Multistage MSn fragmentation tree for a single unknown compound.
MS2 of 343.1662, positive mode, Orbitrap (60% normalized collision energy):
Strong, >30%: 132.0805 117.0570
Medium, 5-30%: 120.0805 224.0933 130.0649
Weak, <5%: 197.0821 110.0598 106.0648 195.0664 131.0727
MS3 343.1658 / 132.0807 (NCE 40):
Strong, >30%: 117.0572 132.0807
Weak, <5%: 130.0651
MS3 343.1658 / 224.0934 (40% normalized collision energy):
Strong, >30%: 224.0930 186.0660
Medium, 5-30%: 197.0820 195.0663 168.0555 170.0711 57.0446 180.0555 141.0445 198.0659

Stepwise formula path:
C20H19N6+, minus C11H9N5 gives C9H10N+
C20H19N6+, minus C8H9N gives C12H10N5+
Which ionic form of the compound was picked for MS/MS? [M+H]+. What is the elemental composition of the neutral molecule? C20H18N6. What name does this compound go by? 2-(1-{1-phenyl-1H-pyrazolo[3,4-d]pyrimidin-4-yl}pyrrolidin-3-yl)pyridine. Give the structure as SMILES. c1ccc(-n2ncc3c(N4CCC(c5ccccn5)C4)ncnc32)cc1.
